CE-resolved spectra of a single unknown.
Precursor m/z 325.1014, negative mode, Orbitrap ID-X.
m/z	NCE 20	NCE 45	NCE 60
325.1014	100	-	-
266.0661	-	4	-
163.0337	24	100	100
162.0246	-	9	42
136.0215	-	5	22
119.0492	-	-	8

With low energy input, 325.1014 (C18H17N2O2S-) is the prominent product ion; with high energy input, 163.0337 (C8H7N2S-) is.
{"adduct": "[M-H]-", "fragments": "163.0337 C8H7N2S-; 162.0246 C8H6N2S-; 136.0215 C7H6NS-", "formula": "C18H18N2O2S", "smiles": "COc1ccc(CCC(=O)Nc2nc3ccc(C)cc3s2)cc1"}
